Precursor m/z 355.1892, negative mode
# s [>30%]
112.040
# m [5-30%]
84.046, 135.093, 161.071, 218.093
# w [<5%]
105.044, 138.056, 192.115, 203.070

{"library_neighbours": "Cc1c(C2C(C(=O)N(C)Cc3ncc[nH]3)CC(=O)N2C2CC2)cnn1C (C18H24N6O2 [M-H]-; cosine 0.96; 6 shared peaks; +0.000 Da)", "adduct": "[M-H]-", "neutral_mass": "356.1961", "candidate_formulas": "C18H24N6O2 (+1.1 ppm), C15H25FN6O3 (-2.1 ppm), C15H28ClF3N4 (+2.9 ppm), C17H28N2O6 (+4.9 ppm); 49 CHNOPSFCl formulas within 10 ppm", "formula": "C18H24N6O2", "fragments": "218.093 C11H12N3O2-, 161.071 C9H9N2O-, 135.093 C8H11N2-, 112.040 C5H6NO2-, 84.046 C4H6NO-", "smiles": "Cc1c(C2C(C(=O)N(C)Cc3cc[nH]n3)CC(=O)N2C2CC2)cnn1C", "instrument": "Bruker timsTOF Pro 2", "collision_energy": "40 eV", "ccs": "182.7"}
